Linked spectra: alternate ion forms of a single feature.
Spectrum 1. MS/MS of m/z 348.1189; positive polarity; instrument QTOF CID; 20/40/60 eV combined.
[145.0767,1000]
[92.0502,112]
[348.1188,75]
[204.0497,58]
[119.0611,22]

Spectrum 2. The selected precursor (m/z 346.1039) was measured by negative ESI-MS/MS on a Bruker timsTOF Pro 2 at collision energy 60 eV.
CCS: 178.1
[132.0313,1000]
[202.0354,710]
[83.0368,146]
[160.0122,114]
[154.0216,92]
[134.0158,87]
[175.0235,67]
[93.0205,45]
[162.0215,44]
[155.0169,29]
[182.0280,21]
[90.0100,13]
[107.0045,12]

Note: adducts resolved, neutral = 347.1116 from 348.1189 as [M+H]+, 347.1112 from 346.1039 as [M-H]-.
What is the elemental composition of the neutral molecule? C15H12F3N7. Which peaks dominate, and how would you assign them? from the [M-H]- precursor, 202.0354 C6H3F3N5-; 162.0215 C6HFN5-; 154.0216 C6H2F2N3-; 132.0313 C5H2N5-. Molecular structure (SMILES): CC(Nc1cc(C(F)(F)F)nc2ncnn12)c1nc2ccccc2[nH]1. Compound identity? N-[1-(1H-1,3-benzodiazol-2-yl)ethyl]-5-(trifluoromethyl)-[1,2,4]triazolo[1,5-a]pyrimidin-7-amine.
